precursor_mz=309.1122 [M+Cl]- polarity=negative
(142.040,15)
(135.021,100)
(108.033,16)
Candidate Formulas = C14H18N4O2 (-0.6 ppm), C11H22ClF3N2 (+1.6 ppm), C9H19ClN8 (+2.5 ppm); 15 CHNOPSFCl formulas within 10 ppm
Formula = C14H18N4O2
Fragments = 135.021 C6H3N2O2-
Smiles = Cn1cc(C(=O)Nc2ccncc2O)c(C(C)(C)C)n1
Name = 3-tert-butyl-N-(3-hydroxypyridin-4-yl)-1-methyl-1H-pyrazole-4-carboxamide
Instrument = Bruker timsTOF Pro 2
Collision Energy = 60 eV
Ccs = 242.4
